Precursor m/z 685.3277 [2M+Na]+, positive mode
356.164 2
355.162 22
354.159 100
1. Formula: C18H22FN3O2
2. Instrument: Bruker timsTOF Pro 2
3. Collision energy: stepped 20/40/60 eV
4. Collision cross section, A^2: 268.3
